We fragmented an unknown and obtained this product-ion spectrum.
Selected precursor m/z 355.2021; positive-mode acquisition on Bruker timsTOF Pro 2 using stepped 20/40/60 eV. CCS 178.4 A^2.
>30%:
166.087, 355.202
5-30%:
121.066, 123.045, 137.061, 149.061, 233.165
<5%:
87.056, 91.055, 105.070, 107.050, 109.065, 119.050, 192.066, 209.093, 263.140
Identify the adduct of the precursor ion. [M+H]+
Uncharged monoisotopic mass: 354.1943
Fragment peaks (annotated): 233.165 C14H21N2O+; 166.087 C9H12NO2+; 149.061 C9H9O2+; 137.061 C8H9O2+; 123.045 C7H7O2+
Peaks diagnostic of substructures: 91.055 = benzyl/tropylium
Neutral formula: C21H26N2O3
Number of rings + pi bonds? 10
Give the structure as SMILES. Cc1ccccc1C(C)(C)CNC(=O)N1CCOc2cc(O)ccc2C1
